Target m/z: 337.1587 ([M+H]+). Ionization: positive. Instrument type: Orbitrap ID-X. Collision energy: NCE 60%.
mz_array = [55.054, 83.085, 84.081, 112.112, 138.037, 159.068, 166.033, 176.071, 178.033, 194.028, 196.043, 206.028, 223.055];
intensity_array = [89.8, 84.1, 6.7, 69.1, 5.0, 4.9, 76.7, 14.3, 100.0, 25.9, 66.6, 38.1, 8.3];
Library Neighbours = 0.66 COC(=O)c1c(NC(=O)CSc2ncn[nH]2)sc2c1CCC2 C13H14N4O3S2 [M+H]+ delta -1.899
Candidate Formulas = C17H22ClFN4 (-0.8 ppm), C17H24N2O3S (+2.0 ppm), C15H29O4PS (-3.0 ppm), C14H23ClF2N4O (-4.2 ppm), C18H17FN6 (+4.6 ppm); 22 CHNOPSFCl formulas within 5 ppm
Formula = C17H24N2O3S
Precursor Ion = C17H25N2O3S+
Groups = ester; amide; methoxy; secondary amine; thiophene
Smiles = COC(=O)c1c(NC(=O)CNC2CCCCC2)sc2c1CCC2
